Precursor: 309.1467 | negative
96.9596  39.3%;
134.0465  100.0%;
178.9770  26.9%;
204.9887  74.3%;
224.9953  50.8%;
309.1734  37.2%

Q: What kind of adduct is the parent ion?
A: [M-H]-
Q: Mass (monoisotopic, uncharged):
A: 310.1542
Q: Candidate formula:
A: C16H18N6O
Q: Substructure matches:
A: amide, benzene ring, imidazole, pyrimidine
Q: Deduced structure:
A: Nc1ncnc2c1ncn2CCC(=O)NC(C)c1ccccc1
Q: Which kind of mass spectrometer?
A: Orbitrap ID-X
Q: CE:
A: stepped or merged NCE 20/30/60
